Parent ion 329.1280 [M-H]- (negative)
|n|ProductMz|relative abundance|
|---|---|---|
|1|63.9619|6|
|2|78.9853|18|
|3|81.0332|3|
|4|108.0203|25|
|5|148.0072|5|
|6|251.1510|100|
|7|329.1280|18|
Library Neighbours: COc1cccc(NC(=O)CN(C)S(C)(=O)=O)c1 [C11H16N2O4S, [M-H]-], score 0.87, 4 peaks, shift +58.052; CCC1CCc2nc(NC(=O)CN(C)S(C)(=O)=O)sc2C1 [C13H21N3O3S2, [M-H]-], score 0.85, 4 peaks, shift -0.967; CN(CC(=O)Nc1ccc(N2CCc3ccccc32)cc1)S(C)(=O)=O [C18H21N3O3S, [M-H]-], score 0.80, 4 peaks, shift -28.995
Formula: C13H22N4O4S
Precursor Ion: C13H21N4O4S-
Fragments: 251.1510 C12H19N4O2-; 148.0072 C4H6NO3S-; 108.0203 C4H2N3O-; 81.0332 C3H3N3-; 78.9853 CH3O2S-; 63.9619 O2S-
Smiles: CN(CC(=O)Nc1cnn(CC2CCOCC2)c1)S(C)(=O)=O
Instrument: Orbitrap ID-X, MSn scans merged into one pseudo-MS2
Collision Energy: merged NCE 20/30/40/60
